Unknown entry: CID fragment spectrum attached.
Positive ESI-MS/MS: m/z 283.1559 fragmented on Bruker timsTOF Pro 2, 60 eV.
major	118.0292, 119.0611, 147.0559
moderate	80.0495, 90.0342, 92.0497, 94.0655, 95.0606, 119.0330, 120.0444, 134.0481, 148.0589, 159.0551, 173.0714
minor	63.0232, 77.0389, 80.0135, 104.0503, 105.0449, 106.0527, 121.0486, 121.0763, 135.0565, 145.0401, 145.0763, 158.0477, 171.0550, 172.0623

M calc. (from [M+H]+): 283.1559 - 1.0073 = 282.1486 Da
At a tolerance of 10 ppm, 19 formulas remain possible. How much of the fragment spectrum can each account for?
C16H18N4O +2.0 ppm, 94%
C13H19FN4O2 -2.1 ppm, 85%
C14H23N2O2P -3.9 ppm, 85%
Best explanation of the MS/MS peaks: C16H18N4O (+2.0 ppm, RDBE 10).
Working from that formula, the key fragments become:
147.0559 C8H7N2O+, loss of C8H12N2
119.0611 C7H7N2+, loss of C9H12N2O
118.0292 C7H4NO+, loss of C9H15N3
92.0497 C6H6N+, loss of C10H13N3O
90.0342 C6H4N+, loss of C10H15N3O
Possible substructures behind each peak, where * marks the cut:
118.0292 *c1nccc2occc12
Formula C16H18N4O - structure Cc1n[nH]cc1C1CCN(c2nccc3occc23)CC1.
